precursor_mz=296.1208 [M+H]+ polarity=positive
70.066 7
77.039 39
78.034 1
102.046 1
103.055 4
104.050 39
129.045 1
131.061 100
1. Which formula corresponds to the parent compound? C14H15F2N3O2
2. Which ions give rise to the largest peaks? 131.061 C8H7N2+; 77.039 C6H5+; 70.066 C4H8N+
3. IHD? 8
4. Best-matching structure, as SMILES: O=C(Cc1n[nH]c2ccccc12)N1CCC(OC(F)F)C1
5. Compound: 1-[(3S)-3-(difluoromethoxy)pyrrolidin-1-yl]-2-(1H-indazol-3-yl)ethan-1-one
6. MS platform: Bruker timsTOF Pro 2
7. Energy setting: 60 eV
8. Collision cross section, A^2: 166.7
